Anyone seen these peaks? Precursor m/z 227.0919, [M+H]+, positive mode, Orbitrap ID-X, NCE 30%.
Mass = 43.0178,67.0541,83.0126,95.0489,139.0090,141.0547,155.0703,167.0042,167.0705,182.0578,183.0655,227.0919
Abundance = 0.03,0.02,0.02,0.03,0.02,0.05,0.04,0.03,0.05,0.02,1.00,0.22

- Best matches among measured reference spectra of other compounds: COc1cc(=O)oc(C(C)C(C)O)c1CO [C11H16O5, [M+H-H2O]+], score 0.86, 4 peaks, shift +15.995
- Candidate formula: C11H14O5
- Give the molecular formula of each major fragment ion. 183.0655 C9H11O4+, 167.0705 C9H11O3+, 141.0547 C7H9O3+
- SMILES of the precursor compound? O=c1oc2c(c(O)c1C)COC(C)C2(C)O
- Molecule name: 4,8-Dihydroxy-3,7,8-trimethyl-5,7-dihydropyrano(4,3-b)pyran-2-one
